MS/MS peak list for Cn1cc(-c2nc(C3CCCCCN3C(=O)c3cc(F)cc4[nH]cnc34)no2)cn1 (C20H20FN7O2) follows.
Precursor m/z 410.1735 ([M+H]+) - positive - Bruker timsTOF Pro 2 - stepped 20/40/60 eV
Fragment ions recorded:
above 30% of base peak: 163.0317	260.1204	410.1742 | 5-30%: 135.0362 | below 5%: 98.0974
